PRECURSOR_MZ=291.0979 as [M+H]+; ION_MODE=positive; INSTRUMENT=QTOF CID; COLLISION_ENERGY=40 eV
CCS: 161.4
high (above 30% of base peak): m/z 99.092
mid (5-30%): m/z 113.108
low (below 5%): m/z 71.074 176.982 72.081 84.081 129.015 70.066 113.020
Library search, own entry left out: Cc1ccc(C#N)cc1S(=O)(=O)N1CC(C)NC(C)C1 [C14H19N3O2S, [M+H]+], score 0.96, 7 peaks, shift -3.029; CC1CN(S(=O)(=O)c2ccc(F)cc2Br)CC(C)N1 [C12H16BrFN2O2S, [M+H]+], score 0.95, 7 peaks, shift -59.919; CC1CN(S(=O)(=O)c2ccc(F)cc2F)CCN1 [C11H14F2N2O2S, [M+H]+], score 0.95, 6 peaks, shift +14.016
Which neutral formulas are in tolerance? C12H16F2N2O2S (+2.0 ppm), C12H19FN2OS2 (-5.7 ppm), C7H19FN4O3S2 (+8.1 ppm), C10H20ClFO6 (-9.0 ppm); 44 CHNOPSFCl formulas within 10 ppm
From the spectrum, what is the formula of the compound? C12H16F2N2O2S
Major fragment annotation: 113.108 C6H13N2+; 99.092 C5H11N2+; 71.074 C4H9N+
What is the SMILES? CC1CN(S(=O)(=O)c2ccc(F)cc2F)CC(C)N1
